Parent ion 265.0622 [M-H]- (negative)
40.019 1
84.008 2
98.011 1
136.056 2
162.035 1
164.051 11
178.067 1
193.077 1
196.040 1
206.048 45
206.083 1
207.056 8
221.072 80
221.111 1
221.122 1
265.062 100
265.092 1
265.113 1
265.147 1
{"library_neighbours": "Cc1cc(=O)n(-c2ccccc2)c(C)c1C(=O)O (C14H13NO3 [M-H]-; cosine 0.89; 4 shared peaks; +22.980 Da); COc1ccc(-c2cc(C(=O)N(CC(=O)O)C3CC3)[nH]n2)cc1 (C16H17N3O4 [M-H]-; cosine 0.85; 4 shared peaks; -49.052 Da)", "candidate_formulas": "C7H12ClFN6O2 (+0.2 ppm), C8H10N8OS (-1.3 ppm), C13H12F2N2S (+2.1 ppm), C12H11FN2O4 (-3.0 ppm), C11H14F3O2P (+4.2 ppm); 17 CHNOPSFCl formulas within 5 ppm", "formula": "C12H11FN2O4", "fragments": "221.072 C11H10FN2O2-, 207.056 C10H8FN2O2-, 206.048 C10H7FN2O2-", "neutral_losses": "CO2 (carbon dioxide) to 221.072", "smiles": "CC1(c2ccc(F)cc2)NC(=O)N(CC(=O)O)C1=O", "instrument": "Orbitrap ID-X", "collision_energy": "20% (normalized)"}
